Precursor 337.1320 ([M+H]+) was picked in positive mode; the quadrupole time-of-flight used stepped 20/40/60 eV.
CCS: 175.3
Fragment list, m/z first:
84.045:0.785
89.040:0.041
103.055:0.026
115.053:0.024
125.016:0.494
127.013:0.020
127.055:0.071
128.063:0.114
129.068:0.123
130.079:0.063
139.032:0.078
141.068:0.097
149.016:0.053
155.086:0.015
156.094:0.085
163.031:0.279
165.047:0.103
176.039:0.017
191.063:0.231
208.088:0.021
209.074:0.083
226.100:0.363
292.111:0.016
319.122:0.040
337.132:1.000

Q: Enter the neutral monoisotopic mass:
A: 336.1241
Q: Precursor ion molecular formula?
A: C17H22ClN2O3+
Q: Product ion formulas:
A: 226.100 C12H17ClNO+, 191.063 C12H12Cl+, 165.047 C10H10Cl+, 163.031 C10H8Cl+, 129.068 C5H9N2O2+, 128.063 C10H8+, 125.016 C7H6Cl+, 84.045 C4H6NO+
Q: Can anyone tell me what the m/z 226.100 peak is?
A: C12H17ClNO+
Q: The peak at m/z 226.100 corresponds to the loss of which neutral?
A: C5H5NO2
Q: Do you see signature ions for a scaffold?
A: 125.016 = chlorobenzyl
Q: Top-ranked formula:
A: C17H21ClN2O3
Q: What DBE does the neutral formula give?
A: 8
Q: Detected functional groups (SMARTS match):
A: amide, lactam, benzene ring, aryl chloride
Q: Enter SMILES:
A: O=C1CCC(C(=O)NCC2(c3cccc(Cl)c3)CCOCC2)N1
Q: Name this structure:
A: N-{[4-(3-chlorophenyl)oxan-4-yl]methyl}-5-oxopyrrolidine-2-carboxamide
